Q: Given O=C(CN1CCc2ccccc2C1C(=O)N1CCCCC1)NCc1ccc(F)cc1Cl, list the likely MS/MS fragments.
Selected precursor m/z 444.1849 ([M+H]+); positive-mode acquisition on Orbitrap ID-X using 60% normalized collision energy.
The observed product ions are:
98.0962 3
115.0541 8
117.0697 7
130.0649 6
132.0806 24
143.0057 36
144.0806 32
145.0884 15
146.0962 30
172.0756 9
187.0865 2
331.1006 100
